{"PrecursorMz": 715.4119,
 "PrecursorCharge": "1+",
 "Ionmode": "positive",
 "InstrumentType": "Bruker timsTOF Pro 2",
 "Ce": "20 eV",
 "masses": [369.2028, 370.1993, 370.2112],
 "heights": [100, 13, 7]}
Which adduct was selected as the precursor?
[2M+Na]+
Give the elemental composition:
C17H26N6O2
